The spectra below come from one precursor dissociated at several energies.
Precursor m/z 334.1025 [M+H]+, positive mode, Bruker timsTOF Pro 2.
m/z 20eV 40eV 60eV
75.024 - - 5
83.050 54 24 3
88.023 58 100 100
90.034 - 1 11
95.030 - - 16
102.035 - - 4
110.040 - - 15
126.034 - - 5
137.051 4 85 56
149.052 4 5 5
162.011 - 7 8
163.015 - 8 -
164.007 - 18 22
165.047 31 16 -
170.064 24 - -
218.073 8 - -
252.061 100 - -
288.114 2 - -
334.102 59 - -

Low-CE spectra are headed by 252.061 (C11H11FN3OS+); high-CE spectra are headed by 88.023 (C3H6NS+).
Top-ranked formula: C16H16FN3O2S. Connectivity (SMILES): O=C(C1CCC1)N1CSCC1c1nc(-c2ccccc2F)no1. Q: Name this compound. 5-(3-cyclobutanecarbonyl-1,3-thiazolidin-4-yl)-3-(2-fluorophenyl)-1,2,4-oxadiazole.
